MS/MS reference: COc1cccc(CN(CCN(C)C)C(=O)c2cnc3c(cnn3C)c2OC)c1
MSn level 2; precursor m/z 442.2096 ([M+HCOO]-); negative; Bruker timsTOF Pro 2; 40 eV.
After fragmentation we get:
**strong, above 30% of base peak** 382.1877
**medium, 5-30%** 292.0963 147.0441 175.0386 337.1287 364.1773
**weak, below 5%** 203.0572
